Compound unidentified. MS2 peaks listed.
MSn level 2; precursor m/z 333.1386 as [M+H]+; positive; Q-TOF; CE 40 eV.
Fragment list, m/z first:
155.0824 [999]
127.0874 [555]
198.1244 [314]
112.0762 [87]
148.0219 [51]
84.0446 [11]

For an [M+H]+ ion, the uncharged species has mass 333.1386 - 1.0073 = 332.1313 Da.
Mass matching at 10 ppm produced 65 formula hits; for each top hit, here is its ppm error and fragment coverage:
C10H19F3N4O5 +1.7 ppm, 100%
C16H20N4O2S +1.9 ppm, 100%
C13H18F2N4O4 +5.2 ppm, 100%
C12H20N4O7 -5.6 ppm, 100%
Candidates C16H20N4O2S and C12H20N4O7 share identical fragment coverage; final call C16H20N4O2S (+1.9 ppm, RDBE 9).
What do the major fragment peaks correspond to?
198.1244 C9H16N3O2+, loss of C7H5NS
155.0824 C7H11N2O2+, loss of C9H10N2S
148.0219 C8H6NS+, loss of C8H15N3O2
127.0874 C6H11N2O+, loss of C10H10N2OS
112.0762 C6H10NO+, loss of C10H11N3OS
Possible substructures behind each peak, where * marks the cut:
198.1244 *CN(C)CCN1C(=O)NC(C)(C)C1=O
155.0824 *CCN1C(=O)NC(C)(C)C1=O
148.0219 *Cc1nc2ccccc2s1
Note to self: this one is CN(CCN1C(=O)NC(C)(C)C1=O)Cc1nc2ccccc2s1, C16H20N4O2S.
